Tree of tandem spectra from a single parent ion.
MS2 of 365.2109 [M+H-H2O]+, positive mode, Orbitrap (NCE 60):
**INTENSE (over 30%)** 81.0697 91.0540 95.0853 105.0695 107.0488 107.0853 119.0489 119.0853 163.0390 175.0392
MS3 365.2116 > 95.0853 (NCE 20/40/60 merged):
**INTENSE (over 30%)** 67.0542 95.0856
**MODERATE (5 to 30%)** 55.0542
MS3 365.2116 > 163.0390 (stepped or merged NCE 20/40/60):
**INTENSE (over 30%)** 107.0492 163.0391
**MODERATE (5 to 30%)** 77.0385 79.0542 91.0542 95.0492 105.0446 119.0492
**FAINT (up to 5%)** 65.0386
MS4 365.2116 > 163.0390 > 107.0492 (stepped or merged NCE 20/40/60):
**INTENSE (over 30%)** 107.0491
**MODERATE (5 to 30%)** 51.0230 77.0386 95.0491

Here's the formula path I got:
C24H29O3+ -(C17H18O3)-> C7H11+
C24H29O3+ -(C15H22)-> C9H7O3+ -(C2O2)-> C7H7O+
- What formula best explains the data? C24H30O4
- Identify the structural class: Phenylpropanoids and polyketides > Coumarins and derivatives
- Candidate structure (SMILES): CC1(C)C(O)CCC2(C)C(COc3ccc4ccc(=O)oc4c3)C(=C)CCC12
- Chemical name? Gummosin
- The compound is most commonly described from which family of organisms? Apiaceae
